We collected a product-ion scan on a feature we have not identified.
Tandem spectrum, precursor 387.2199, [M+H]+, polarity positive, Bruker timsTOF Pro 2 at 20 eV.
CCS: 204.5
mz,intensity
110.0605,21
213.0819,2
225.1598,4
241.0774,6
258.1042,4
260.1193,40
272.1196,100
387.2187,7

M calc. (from [M+H]+): 387.2199 - 1.0073 = 386.2126 Da
Formula: C21H27FN4O2, +2.1 ppm, RDBE 10 (one of 66 candidates at 10 ppm).
Diagnostic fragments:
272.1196 C15H15FN3O+, loss of C6H13NO
260.1193 C14H15FN3O+, loss of C7H13NO
258.1042 C14H13FN3O+, loss of C7H15NO
241.0774 C14H10FN2O+, loss of C7H18N2O
225.1598 C12H21N2O2+, loss of C9H7FN2
110.0605 C6H8NO+, loss of C15H20FN3O
Possible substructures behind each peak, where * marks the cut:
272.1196 *CC1CC(=O)N(C)C1c1cnn(-c2ccc(F)cc2)c1
260.1193 *C1CC(=O)N(C)C1c1cnn(-c2ccc(F)cc2)c1
258.1042 *C1CC(=O)N(C)C1c1cnn(-c2ccc(F)cc2)c1
225.1598 *C1C(CNC(=O)CCC(C)C)CC(=O)N1C
Correct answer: CC(C)CCC(=O)NCC1CC(=O)N(C)C1c1cnn(-c2ccc(F)cc2)c1 with formula C21H27FN4O2
